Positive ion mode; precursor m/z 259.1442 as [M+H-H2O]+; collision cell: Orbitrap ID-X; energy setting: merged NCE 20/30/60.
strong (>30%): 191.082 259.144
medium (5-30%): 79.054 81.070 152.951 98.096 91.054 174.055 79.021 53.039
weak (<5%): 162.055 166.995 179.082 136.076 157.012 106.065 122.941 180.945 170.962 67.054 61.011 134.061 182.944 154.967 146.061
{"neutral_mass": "276.1474", "formula": "C15H20N2O3", "fragments": "191.082 C10H11N2O2+; 81.070 C6H9+; 79.054 C6H7+", "diagnostic_ions": "91.054 = benzyl/tropylium", "smiles": "O=C(NCCC1(O)CCC1)Nc1cccc2c1CCO2"}
